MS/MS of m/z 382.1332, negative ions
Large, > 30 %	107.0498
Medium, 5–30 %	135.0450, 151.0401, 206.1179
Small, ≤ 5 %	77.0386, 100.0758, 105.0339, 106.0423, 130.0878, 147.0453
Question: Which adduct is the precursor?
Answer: [M-H]-
Question: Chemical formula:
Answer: C18H25NO6S
Question: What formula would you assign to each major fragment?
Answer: 206.1179 C12H16NO2-; 151.0401 C8H7O3-; 147.0453 C9H7O2-; 135.0450 C8H7O2-; 130.0878 C6H12NO2-; 107.0498 C7H7O-; 106.0423 C7H6O-; 105.0339 C7H5O-
Question: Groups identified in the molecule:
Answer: ester; amide; sulfone; phenol; benzene ring
Question: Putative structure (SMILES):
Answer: Cc1ccc(O)c(C(=O)OCC(=O)N(CC(C)C)C2CCS(=O)(=O)C2)c1
Question: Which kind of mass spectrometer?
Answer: Bruker timsTOF Pro 2
Question: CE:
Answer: 60 eV
Question: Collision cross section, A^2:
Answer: 189.1
